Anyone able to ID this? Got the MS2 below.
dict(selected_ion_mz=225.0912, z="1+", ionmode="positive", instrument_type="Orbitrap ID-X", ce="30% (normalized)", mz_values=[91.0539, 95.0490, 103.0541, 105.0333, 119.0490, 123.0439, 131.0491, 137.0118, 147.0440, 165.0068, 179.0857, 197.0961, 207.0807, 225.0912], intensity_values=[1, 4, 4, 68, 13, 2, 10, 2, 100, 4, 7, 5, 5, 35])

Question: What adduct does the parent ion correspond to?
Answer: [M+H]+
Question: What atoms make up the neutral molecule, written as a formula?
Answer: C15H12O2
Question: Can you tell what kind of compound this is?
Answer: Linear 1,3-diarylpropanoids / Chalcones and dihydrochalcones
Question: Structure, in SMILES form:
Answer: O=C(C=Cc1ccc(O)cc1)c1ccccc1
Question: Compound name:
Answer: 4-Hydroxychalcone
